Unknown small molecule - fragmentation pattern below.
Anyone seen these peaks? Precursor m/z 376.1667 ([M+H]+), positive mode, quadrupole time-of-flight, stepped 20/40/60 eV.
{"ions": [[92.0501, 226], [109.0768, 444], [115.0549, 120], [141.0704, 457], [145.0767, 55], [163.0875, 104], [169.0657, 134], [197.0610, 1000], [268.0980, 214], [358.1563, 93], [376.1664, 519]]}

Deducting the [M+H]+ adduct from the precursor gives 376.1667 - 1.0073 = 375.1594 Da.
83 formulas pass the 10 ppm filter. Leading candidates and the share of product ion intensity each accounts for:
C19H22FN3O4 0.0 ppm, 100%
C15H21N9OS +1.2 ppm, 100%
C13H23FN7O3P +2.7 ppm, 100%
C22H21N3O3 +3.0 ppm, 100%
Fragment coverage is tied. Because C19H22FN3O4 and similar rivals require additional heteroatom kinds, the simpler C22H21N3O3 is chosen (+3.0 ppm; RDBE 14).
Proposed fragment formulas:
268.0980 C16H14NO3+, loss of C6H8N2
197.0610 C13H9O2+, loss of C9H13N3O
141.0704 C11H9+, loss of C11H13N3O3
109.0768 C6H9N2+, loss of C16H13NO3
92.0501 C6H6N+, loss of C16H16N2O3
Suggested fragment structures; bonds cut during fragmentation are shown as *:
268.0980 *C(=O)CCNC(=O)c1cccc(Oc2ccccc2)c1
197.0610 *C(=O)c1cccc(Oc2ccccc2)c1
109.0768 *NCc1ccccn1
92.0501 *Cc1ccccn1
What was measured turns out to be O=C(CCNC(=O)c1cccc(Oc2ccccc2)c1)NCc1ccccn1, i.e. C22H21N3O3.
